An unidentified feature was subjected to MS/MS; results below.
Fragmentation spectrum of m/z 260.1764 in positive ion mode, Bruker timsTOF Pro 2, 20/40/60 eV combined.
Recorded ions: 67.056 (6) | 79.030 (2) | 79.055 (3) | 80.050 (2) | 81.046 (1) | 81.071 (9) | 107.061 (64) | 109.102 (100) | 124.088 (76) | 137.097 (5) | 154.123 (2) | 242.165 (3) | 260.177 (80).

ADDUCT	[M+H]+
FORMULA	C15H21N3O
SMILES	CC(NC(=O)C1CCC2(CC1)CC2)c1cnccn1
